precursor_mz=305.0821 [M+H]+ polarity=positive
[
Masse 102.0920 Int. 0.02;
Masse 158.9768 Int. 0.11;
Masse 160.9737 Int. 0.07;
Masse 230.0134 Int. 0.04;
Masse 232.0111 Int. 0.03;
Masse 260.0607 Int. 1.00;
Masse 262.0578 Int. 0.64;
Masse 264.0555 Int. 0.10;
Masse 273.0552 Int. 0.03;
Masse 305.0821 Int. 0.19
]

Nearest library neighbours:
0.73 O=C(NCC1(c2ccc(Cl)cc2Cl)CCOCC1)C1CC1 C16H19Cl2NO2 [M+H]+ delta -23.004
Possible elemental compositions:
C13H18Cl2N2O2 (+1.0 ppm), C10H19Cl2FN2O3 (-2.8 ppm), C8H18ClFN4O3S (-7.9 ppm), C9H22ClN2O3PS (-9.6 ppm); 68 CHNOPSFCl formulas within 10 ppm
Which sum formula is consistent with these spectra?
C13H18Cl2N2O2
Which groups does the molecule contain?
amide, methoxy, tertiary amine, benzene ring, aryl chloride
Structure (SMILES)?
N(CCOC)(Cc1cc(Cl)ccc1Cl)C(C)C(N)=O
MS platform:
Bruker timsTOF Pro 2
Energy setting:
20 eV
CCS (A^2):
163.1
